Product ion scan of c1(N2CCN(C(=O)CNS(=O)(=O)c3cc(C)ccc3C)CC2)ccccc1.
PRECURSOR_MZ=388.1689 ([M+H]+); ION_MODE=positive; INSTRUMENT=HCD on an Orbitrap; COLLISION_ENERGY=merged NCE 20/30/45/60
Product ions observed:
strong (>30%): 388.1682 [C20H26N3O3S+] 105.0695 [C8H9+]
medium (5-30%): 120.0805 [C8H10N+] 163.1228 [C10H15N2+] 217.1209 [C12H15N3O+] 123.0801 132.0805 [C9H10N+] 119.0727 [C8H9N+] 160.0993 [C10H12N2+] 219.1366 133.0758 [C8H9N2+] 189.1021 [C11H13N2O+] 169.0317 [C8H9O2S+] 104.0491 [C7H6N+] 79.0538 [C6H7+]
weak (<5%): 145.0884 [C10H11N+] 100.0628 [C4H8N2O+] 161.1072 [C10H13N2+] 144.0805 [C10H10N+] 83.0362 [C4H5NO+]
